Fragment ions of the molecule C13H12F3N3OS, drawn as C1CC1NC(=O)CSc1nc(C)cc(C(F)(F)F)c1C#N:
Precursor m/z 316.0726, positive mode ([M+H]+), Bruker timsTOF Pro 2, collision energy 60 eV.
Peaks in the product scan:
- +++ (over 30%): 187.049
- ++ (5 to 30%): 137.052	140.031	145.021	158.022	160.038	165.027	167.042	171.017	185.033	231.021
- + (up to 5%): 118.053	126.015	138.016	147.035	166.026	173.026	191.003	211.014	229.006
